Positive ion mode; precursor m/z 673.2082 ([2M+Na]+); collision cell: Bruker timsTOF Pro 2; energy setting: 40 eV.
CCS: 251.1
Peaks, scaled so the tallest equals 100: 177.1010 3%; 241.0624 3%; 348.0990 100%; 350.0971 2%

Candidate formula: C14H19N3O4S
Molecular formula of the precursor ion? C28H38N6NaO8S2+
Enter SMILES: COCOc1ccc(NS(=O)(=O)c2cn(C(C)C)cn2)cc1
